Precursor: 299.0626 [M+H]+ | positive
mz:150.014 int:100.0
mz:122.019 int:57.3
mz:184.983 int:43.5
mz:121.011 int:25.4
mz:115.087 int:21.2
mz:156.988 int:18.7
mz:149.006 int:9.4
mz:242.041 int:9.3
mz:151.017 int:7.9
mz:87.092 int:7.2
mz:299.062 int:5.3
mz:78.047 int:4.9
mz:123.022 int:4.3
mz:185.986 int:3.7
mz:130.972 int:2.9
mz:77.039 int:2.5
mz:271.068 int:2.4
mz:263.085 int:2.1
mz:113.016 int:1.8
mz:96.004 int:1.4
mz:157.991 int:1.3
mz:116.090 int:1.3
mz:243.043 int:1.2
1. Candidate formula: C13H15ClN2O2S
2. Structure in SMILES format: O=C1CN(C(=O)C2CC2c2ccc(Cl)s2)CCCN1
3. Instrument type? Bruker timsTOF Pro 2
4. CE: 20/40/60 eV combined
5. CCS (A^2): 167.7
